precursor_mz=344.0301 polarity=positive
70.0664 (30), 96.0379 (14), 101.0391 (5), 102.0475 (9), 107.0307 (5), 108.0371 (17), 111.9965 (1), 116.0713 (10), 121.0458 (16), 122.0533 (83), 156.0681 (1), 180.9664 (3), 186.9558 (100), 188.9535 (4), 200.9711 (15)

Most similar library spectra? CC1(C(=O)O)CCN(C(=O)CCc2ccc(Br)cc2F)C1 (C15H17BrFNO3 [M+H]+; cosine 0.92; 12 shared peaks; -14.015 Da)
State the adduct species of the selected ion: [M+H]+
Q: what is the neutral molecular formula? C14H15BrFNO3
What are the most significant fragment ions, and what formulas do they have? 186.9558 C7H5BrF+; 122.0533 C8H7F+; 70.0664 C4H8N+
What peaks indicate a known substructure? 70.0664 = pyrrolinium (proline/pyrrolidine immonium)
Substructures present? carboxylic acid; amide; benzene ring; pyrrolidine; aryl fluoride; aryl bromide
Structure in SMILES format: O=C(O)C1CCCN1C(=O)CCc1ccc(Br)cc1F
Instrument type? Bruker timsTOF Pro 2
CE: 60 eV
CCS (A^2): 165.9
